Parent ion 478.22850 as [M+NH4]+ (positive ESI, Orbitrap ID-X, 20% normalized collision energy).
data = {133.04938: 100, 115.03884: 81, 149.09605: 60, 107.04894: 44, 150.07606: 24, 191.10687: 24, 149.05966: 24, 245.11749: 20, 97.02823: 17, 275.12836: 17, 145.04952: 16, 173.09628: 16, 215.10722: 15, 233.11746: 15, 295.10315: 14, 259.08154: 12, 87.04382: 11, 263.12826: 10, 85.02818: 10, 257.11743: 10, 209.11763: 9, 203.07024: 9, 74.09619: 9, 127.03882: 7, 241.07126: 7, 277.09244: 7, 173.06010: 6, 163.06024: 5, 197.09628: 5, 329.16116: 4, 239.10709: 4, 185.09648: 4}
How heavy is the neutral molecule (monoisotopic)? 460.1945. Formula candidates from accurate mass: C21H32O11 (+0.5 ppm), C18H32F4N4OS2 (-1.5 ppm), C27H34Cl2O2 (+2.4 ppm), C13H30FN8O7P (-2.7 ppm), C15H34ClFN8OS2 (-5.0 ppm); 107 CHNOPSFCl formulas within 5 ppm. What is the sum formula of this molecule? C21H32O11. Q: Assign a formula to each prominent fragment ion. 245.11749 C15H17O3+; 191.10687 C12H15O2+; 149.09605 C10H13O+; 149.05966 C9H9O2+; 133.04938 C5H9O4+; 115.03884 C5H7O3+; 107.04894 C7H7O+; 97.02823 C5H5O2+. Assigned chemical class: Fatty acyl glycosides. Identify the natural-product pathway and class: Shikimates and Phenylpropanoids > Phenylethanoids (C6-C2) > Phenylethanoids. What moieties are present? phenol, alcohol, glycoside, benzene ring. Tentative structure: OC1C(OCC2OC(OC(C)CCc3ccc(O)cc3)C(O)C(O)C2O)OCC1(O)CO. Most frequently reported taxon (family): Betulaceae.
